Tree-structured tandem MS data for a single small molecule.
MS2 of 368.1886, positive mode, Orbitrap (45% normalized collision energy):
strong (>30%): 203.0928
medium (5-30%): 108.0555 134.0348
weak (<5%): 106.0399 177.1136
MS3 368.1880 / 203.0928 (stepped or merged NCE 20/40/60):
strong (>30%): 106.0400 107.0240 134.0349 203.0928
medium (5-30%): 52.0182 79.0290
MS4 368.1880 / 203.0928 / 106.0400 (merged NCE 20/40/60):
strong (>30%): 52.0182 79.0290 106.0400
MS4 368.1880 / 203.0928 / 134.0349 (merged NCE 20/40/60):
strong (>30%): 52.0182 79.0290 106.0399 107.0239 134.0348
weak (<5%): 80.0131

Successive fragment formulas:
C20H23FN5O+, minus C10H12FN gives C10H11N4O+
{"adduct": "[M+H]+", "formula": "C20H22FN5O", "smiles": "CC(C)c1nnc2ccc(NC(=O)NC3CC(c4cccc(F)c4)C3)cn12"}
